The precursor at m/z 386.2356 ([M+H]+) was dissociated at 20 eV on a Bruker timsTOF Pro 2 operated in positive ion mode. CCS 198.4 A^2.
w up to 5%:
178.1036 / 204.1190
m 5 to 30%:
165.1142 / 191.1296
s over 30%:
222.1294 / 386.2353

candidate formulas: C21H28FN5O (+1.4 ppm), C20H32FNO5 (+4.9 ppm), C16H37ClN3O3P (+5.8 ppm), C18H38ClFNO2P (-7.7 ppm); 41 CHNOPSFCl formulas within 10 ppm
formula: C21H28FN5O
precursor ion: C21H29FN5O+
smiles: CC(Nc1cc(NCC2CC2)ncn1)c1cc(F)ccc1N1CCC(O)CC1
name: 1-{2-[1-({6-[(cyclopropylmethyl)amino]pyrimidin-4-yl}amino)ethyl]-4-fluorophenyl}piperidin-4-ol
